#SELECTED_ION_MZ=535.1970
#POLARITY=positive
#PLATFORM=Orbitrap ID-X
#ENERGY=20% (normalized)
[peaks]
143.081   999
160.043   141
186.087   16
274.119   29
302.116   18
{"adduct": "[M+NH4]+", "formula": "C23H27N5O7S", "precursor_ion": "C23H31N6O7S+", "fragments": "160.043 C6H10NO2S+; 143.081 C6H11N2O2+", "rdbe": "13", "groups": "carboxylic acid; amide; lactam; imide; urea; thioether; benzene ring", "smiles": "CCN1CCN(C(=O)NC(C(=O)NC2C(=O)N3C2SC(C)(C)C3C(=O)O)c2ccccc2)C(=O)C1=O", "name": "piperacillin"}
